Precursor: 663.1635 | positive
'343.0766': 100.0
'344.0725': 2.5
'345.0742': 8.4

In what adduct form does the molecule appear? [2M+Na]+. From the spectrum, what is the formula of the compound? C12H20N2O4S2. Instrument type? Bruker timsTOF Pro 2. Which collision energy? 40 eV. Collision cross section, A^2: 240.8.
